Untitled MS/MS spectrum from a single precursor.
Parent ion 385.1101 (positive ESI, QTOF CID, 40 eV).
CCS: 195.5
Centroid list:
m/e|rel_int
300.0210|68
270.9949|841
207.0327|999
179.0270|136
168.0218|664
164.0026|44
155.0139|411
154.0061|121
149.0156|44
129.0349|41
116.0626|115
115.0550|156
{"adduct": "[M+H]+", "formula": "C16H21ClN4O3S", "smiles": "C1(N)CCN(S(=O)(=O)c2cnn(-c3cc(Cl)ccc3OC)c2)C(C)C1"}
